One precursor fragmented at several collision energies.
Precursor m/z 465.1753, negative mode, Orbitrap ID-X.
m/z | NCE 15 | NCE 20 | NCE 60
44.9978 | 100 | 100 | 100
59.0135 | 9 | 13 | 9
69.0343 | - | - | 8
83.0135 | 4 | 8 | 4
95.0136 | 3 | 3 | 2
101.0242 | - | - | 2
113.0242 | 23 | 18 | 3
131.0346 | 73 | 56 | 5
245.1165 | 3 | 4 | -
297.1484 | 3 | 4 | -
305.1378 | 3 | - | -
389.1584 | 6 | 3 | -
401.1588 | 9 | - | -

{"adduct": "[M+HCOO]-", "fragments": "131.0346 C5H7O4-, 113.0242 C5H5O3-, 59.0135 C2H3O2-, 44.9978 CHO2-", "formula": "C22H28O8", "class": "Prenol lipids", "smiles": "C=C1C(=O)OC2C=C(C)C(OC(C)=O)CC=C(C)CC(OC(=O)C(=CCO)CO)C12"}
